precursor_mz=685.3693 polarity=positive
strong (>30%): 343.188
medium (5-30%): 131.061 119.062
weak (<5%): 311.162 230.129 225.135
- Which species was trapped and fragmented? [2M+H]+
- Deduce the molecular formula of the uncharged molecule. C17H22N6O2
- Double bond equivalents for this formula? 10
- Which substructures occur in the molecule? methoxy; tertiary amine; pyridine; pyrrolidine; imidazole
- Identify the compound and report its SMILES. CCn1c(C2CC(OC)CN2Cc2cccc3nccn23)n[nH]c1=O
- MS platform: Bruker timsTOF Pro 2
- CE: 60 eV
- CCS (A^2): 246.4
